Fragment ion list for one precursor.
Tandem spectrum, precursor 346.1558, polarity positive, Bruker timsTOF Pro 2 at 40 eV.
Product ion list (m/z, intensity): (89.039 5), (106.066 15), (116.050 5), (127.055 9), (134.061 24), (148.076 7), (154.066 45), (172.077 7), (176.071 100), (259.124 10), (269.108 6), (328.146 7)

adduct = [M+H]+
neutral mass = 345.1477
precursor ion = C21H20N3O2+
fragments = 176.071 C10H10NO2+; 154.066 C11H8N+; 134.061 C8H8NO+
formula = C21H19N3O2
rdbe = 14
groups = amide; benzene ring; pyridine
smiles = CC(=O)NCc1ccc(C(=O)Nc2ccc(-c3ccccc3)cn2)cc1
